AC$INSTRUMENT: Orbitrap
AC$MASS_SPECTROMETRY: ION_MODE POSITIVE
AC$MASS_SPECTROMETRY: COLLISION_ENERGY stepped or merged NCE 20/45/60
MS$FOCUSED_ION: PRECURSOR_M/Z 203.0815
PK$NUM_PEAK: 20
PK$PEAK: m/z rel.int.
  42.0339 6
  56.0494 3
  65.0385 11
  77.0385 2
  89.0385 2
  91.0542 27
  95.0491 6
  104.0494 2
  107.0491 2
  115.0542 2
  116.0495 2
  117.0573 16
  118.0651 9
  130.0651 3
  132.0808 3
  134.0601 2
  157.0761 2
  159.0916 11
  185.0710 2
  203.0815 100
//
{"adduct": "[M+H]+", "neutral_mass": "202.0742", "precursor_ion": "C11H11N2O2+", "fragments": "159.0916 C10H11N2+, 95.0491 C6H7O+", "neutral_losses": "CO2 (carbon dioxide) to 159.0916", "formula": "C11H10N2O2", "rdbe": "8", "groups": "carboxylic acid; benzene ring; pyrazole", "smiles": "Cc1ccn(-c2ccc(C(=O)O)cc2)n1", "name": "4-(3-methyl-1H-pyrazol-1-yl)benzoic acid"}
